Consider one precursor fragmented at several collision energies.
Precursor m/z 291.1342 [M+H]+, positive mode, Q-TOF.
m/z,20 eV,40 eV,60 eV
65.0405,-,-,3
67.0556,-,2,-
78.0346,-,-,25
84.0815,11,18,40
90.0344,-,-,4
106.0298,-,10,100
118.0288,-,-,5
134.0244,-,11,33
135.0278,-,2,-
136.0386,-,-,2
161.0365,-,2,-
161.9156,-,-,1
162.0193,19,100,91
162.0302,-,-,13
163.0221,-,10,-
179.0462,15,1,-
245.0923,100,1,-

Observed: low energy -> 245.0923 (C13H13N2O3+) base peak; high energy -> 106.0298 (C6H4NO+) base peak.
What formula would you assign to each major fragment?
245.0923 C13H13N2O3+; 179.0462 C8H7N2O3+; 162.0193 C8H4NO3+; 134.0244 C7H4NO2+; 106.0298 C6H4NO+; 84.0815 C5H10N+; 78.0346 C5H4N+
What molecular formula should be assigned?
C15H18N2O4
Structure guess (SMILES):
CCOC1CCCC1NC(=O)c1cccc2oc(=O)[nH]c12
Title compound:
rac-N-[(1R,2R)-2-ethoxycyclopentyl]-2-oxo-2,3-dihydro-1,3-benzoxazole-4-carboxamide
